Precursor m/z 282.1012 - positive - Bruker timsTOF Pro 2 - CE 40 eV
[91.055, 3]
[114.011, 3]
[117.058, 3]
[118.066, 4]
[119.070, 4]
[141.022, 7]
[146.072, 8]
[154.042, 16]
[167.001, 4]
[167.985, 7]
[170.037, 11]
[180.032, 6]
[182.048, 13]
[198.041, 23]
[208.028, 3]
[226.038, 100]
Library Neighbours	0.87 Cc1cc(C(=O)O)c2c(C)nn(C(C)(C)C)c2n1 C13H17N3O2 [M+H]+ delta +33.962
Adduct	[M+H]+
Formula	C13H16ClN3O2
Precursor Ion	C13H17ClN3O2+
Neutral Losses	C4H8 (butene) to 226.038
Groups	carboxylic acid; pyridine; pyrazole; aryl chloride
Smiles	OC(=O)c1c(Cl)c(C)nc2c1c(C)nn2CCCC
Name	1-butyl-5-chloro-3,6-dimethyl-1H-pyrazolo[3,4-b]pyridine-4-carboxylic acid
